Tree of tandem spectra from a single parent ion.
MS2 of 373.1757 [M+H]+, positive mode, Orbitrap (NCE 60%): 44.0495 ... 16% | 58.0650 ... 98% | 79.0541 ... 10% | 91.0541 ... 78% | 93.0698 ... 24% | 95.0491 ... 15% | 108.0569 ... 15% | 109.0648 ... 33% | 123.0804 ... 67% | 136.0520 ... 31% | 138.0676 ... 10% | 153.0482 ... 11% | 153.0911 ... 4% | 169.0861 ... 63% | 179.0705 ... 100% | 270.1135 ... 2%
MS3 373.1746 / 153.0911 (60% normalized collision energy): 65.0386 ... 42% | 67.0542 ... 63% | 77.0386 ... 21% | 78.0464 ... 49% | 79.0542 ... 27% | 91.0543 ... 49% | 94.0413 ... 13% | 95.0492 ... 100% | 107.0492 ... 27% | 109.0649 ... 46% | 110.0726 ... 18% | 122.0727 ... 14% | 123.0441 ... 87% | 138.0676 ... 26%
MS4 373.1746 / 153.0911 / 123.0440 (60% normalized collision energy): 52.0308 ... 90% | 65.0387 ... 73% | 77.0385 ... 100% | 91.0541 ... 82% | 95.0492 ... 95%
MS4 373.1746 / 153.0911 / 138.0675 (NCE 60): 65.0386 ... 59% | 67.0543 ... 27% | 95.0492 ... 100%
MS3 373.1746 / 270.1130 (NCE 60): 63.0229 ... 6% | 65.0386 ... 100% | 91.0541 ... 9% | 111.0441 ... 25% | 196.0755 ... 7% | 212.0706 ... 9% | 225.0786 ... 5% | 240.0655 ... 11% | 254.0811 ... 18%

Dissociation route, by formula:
C20H25N2O5+, minus C11H12N2O3 gives C9H13O2+, minus C2H6 gives C7H7O2+
C20H25N2O5+, minus C11H12N2O3 gives C9H13O2+, minus CH3 gives C8H10O2+
C20H25N2O5+, minus C4H9NO2 gives C16H16NO3+
Anyone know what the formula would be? C20H24N2O5. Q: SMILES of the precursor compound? COc1cc(C(=O)Nc2cccc(OCC(=O)N(C)C)c2)cc(OC)c1C.
